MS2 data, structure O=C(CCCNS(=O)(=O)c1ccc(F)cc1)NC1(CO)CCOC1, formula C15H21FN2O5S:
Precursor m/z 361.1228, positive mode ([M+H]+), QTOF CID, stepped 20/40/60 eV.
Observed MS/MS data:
**LARGE [>30%]** 95.0296 / 158.9917 / 361.1236
**MEDIUM [5-30%]** 71.0490 / 75.0232 / 83.0494 / 86.0600 / 101.0602 / 118.0865 / 123.0356 / 243.0601 / 244.0444 / 343.1135
**SMALL [<5%]** 74.0151 / 100.0761 / 160.9873 / 186.1126
